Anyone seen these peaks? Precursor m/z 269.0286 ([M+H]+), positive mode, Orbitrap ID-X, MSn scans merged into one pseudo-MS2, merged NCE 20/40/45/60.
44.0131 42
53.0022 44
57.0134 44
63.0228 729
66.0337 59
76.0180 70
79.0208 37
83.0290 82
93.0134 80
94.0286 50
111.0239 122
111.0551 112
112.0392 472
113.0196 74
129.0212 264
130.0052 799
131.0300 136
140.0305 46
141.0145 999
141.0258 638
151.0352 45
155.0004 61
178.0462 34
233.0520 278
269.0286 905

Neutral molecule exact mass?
268.0215
What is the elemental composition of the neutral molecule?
C12H7ClF2N2O
Which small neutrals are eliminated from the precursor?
ClH (hydrogen chloride) to 233.0520
Proposed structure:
O=C(Nc1ccc(Cl)nc1)c1ccc(F)c(F)c1
